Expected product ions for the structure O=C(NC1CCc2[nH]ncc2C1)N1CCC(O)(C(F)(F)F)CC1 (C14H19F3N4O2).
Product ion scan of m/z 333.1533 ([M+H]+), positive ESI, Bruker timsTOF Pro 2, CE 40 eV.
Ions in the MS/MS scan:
MZ, rel_int
121.077, 100
196.059, 85
170.080, 58
152.069, 50
164.083, 50
132.063, 29
135.043, 19
115.036, 13
94.066, 12
153.053, 9
105.052, 8
125.022, 7
